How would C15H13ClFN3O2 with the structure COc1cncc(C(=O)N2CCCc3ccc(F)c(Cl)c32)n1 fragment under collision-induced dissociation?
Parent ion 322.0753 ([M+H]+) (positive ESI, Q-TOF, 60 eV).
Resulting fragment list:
# mass RelativeIntensity ion
1 109.041 1.000
2 148.057 0.878 C9H7FN+
3 183.996 0.611 C8H4ClFNO+
4 149.064 0.495 C9H8FN+
5 110.048 0.459
6 81.046 0.380
7 82.030 0.340
8 189.083 0.327
9 135.049 0.228 C8H6FN+
10 111.057 0.213
11 184.033 0.206 C9H8ClFN+
12 161.051 0.198
13 162.074 0.186 C10H9FN+
14 95.025 0.185
15 228.059 0.180
16 173.052 0.171
17 177.060 0.162
18 79.030 0.161
19 187.066 0.151
20 217.041 0.150
